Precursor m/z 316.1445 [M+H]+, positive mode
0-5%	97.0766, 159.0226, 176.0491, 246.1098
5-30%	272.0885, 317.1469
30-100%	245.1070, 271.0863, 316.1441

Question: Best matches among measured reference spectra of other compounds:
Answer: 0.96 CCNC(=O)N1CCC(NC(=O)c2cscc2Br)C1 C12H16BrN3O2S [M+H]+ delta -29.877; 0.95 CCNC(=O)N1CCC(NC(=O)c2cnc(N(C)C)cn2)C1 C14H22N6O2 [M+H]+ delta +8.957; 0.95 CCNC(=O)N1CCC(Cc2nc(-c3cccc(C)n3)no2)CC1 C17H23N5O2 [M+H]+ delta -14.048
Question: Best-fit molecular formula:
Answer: C12H21N5O3S
Question: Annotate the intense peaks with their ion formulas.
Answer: 271.0863 C10H15N4O3S+, 245.1070 C9H17N4O2S+, 159.0226 C5H7N2O2S+
Question: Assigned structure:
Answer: CCNC(=O)N1CCC(NS(=O)(=O)c2cn(C)c(C)n2)C1
Question: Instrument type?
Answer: Bruker timsTOF Pro 2
Question: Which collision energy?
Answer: 20 eV
Question: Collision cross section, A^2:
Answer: 169.0
